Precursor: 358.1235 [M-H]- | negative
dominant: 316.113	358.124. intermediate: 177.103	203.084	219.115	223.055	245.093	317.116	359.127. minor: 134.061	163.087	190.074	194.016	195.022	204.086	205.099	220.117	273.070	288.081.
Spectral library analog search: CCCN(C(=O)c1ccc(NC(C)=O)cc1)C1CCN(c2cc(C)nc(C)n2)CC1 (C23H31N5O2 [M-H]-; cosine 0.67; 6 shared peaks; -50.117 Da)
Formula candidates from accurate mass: C10H23ClFN7O2S (+0.4 ppm), C14H24ClF2NO5 (-0.9 ppm), C18H21N3O3S (+1.2 ppm), C18H21F4NS (-6.4 ppm), C9H20F2N7O4P (+7.0 ppm); 79 CHNOPSFCl formulas within 10 ppm
Empirical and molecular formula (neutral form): C18H21N3O3S
What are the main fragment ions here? 316.113 C16H18N3O2S-; 223.055 C10H11N2O2S-; 219.115 C12H15N2O2-
Compound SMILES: CCN(CC(=O)NCc1cccs1)C(=O)c1cccc(NC(C)=O)c1
Assigned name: 2-[1-(3-acetamidophenyl)-N-ethylformamido]-N-[(thiophen-2-yl)methyl]acetamide
Instrument: Bruker timsTOF Pro 2
Collision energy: 20 eV
Collision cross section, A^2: 182.6
